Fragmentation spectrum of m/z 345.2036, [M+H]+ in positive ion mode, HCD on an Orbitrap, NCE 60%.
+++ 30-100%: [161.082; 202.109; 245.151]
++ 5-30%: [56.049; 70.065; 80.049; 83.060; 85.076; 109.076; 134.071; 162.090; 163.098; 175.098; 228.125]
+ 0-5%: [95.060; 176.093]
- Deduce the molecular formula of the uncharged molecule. C17H24N6O2
- Annotate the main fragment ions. 245.151 C12H17N6+; 202.109 C10H12N5+; 162.090 C8H10N4+; 161.082 C8H9N4+; 134.071 C7H8N3+; 109.076 C6H9N2+; 85.076 C4H9N2+; 56.049 C3H6N+
- SMILES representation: C1CN(c2cncc(-c3cnn(C)c3)n2)CCN1C(=O)OC(C)(C)C
- What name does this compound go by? tert-butyl 4-[6-(1-methyl-1H-pyrazol-4-yl)pyrazin-2-yl]piperazine-1-carboxylate
